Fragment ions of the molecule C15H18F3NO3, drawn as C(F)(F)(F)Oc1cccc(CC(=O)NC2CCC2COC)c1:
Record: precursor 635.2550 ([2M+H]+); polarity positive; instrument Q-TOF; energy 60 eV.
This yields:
mz = 67.0529; 84.0806; 116.1065; 134.0602; 286.1048
abundance = 21; 100; 3; 7; 21
label = C5H7+; C5H10N+; C6H14NO+; C8H8NO+; C14H15F3NO2+
Ion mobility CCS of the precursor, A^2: 243.5
